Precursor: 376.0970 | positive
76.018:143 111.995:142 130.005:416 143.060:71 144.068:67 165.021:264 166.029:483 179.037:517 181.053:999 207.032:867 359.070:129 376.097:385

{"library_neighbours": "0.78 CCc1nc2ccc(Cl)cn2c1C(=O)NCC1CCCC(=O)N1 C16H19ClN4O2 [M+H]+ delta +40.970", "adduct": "[M+H]+", "formula": "C17H15ClFN5O2", "fragments": "359.070 C17H13ClFN4O2+; 207.032 C10H8ClN2O+; 181.053 C9H10ClN2+; 179.037 C9H8ClN2+; 165.021 C8H6ClN2+; 143.060 C9H7N2+", "smiles": "CCc1nc2ccc(Cl)cn2c1C(=O)Nc1ccc(F)c(NC(N)=O)c1", "instrument": "Orbitrap ID-X, MSn scans merged into one pseudo-MS2", "collision_energy": "NCE 20/40/45/60 merged"}
